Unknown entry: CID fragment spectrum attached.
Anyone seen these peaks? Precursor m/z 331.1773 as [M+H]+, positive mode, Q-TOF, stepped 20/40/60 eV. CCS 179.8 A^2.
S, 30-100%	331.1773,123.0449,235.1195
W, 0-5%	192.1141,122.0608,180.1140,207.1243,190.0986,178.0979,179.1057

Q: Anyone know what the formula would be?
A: C17H22N4O3
Q: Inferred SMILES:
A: Cc1cc(C(=O)N2CCC(c3cc(O)nc(N(C)C)n3)C2)oc1C
Q: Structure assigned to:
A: 2-(dimethylamino)-6-[1-(4,5-dimethylfuran-2-carbonyl)pyrrolidin-3-yl]pyrimidin-4-ol
